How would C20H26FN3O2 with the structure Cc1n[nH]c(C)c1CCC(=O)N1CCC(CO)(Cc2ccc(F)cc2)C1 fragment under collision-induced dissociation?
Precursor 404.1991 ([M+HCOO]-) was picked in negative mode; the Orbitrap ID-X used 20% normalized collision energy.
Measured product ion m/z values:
358.193 493 C20H25FN3O2-
231.049 46
61.988 200
44.998 999
